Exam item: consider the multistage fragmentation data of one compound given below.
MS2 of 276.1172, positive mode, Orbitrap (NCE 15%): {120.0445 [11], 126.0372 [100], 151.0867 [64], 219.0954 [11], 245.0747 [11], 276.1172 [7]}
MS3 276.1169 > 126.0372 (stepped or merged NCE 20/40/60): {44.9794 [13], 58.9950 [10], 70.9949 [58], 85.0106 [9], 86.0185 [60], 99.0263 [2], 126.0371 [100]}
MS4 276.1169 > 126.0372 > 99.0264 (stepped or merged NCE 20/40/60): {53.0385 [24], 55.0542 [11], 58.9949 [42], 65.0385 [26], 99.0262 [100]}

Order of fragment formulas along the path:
C14H18N3OS+ -(C8H10N2O)-> C6H8NS+ -(CHN)-> C5H7S+
Question: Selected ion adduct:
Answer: [M+H]+
Question: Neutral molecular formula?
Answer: C14H17N3OS
Question: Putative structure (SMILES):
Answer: CNC(=O)c1ccc(NCc2nc(C)c(C)s2)cc1
